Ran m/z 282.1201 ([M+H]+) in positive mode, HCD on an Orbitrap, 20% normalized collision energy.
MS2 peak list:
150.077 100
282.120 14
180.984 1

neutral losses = C5H8O4 (an anhydropentose) to 150.077
formula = C11H15N5O4
name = N6-Methyladenosine
smiles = CNc1ncnc2c1ncn2C1OC(CO)C(O)C1O
